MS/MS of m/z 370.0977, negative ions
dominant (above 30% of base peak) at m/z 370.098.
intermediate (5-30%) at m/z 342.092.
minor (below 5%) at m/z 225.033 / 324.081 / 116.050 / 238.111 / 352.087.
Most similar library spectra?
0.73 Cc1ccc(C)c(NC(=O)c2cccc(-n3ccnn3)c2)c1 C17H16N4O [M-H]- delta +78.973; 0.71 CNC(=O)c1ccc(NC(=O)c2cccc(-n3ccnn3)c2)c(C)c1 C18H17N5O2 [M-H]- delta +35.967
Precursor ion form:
[M-H]-
Candidate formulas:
C17H17N5O3S (-0.6 ppm), C13H21F3N3O2PS (+1.5 ppm), C12H18ClN9OS (+1.7 ppm), C11H18N9O2PS (+2.2 ppm), C16H21NO7S (+3.0 ppm); 53 CHNOPSFCl formulas within 5 ppm
Give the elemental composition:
C17H17N5O3S
Assign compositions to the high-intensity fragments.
225.033 C9H9N2O3S-
Connectivity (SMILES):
Cc1cc(S(N)(=O)=O)cc(NC(=O)c2cccc(-n3ccnn3)c2)c1C
Which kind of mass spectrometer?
Orbitrap ID-X
Energy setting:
NCE 20
